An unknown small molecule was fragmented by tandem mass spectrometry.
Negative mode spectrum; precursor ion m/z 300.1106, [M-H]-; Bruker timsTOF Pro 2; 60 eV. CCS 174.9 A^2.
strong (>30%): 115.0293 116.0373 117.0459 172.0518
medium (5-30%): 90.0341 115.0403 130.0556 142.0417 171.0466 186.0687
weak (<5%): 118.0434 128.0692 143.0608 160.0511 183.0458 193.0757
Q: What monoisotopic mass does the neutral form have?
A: 301.1175
Q: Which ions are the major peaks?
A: 116.0373 C4H6NO3-, 90.0341 C6H4N-
Q: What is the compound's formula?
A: C14H15N5O3
Q: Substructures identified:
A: carboxylic acid; amide; benzene ring; piperidine
Q: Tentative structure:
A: O=C(O)C1CCCN(C(=O)c2ccc(-n3cnnn3)cc2)C1
Q: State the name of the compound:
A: 1-[4-(1H-1,2,3,4-tetrazol-1-yl)benzoyl]piperidine-3-carboxylic acid
